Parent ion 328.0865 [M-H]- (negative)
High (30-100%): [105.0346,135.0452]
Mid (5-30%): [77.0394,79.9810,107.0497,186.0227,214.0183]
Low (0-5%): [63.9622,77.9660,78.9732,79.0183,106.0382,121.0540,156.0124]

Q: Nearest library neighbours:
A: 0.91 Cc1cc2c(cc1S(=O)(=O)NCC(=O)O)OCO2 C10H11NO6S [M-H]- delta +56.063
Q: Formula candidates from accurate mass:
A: C12H13F2N5O4 (+0.7 ppm), C14H19NO6S (+1.4 ppm), C12H21F2NO3S2 (+2.1 ppm), C15H21ClNO3P (-3.0 ppm); 61 CHNOPSFCl formulas within 10 ppm
Q: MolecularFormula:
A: C14H19NO6S
Q: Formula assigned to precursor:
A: C14H18NO6S-
Q: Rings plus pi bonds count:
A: 6
Q: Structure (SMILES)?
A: CCC(C)C(NS(=O)(=O)c1cc2c(cc1C)OCO2)C(=O)O
Q: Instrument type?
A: Bruker timsTOF Pro 2
Q: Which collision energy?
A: 60 eV
Q: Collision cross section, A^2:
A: 235.3
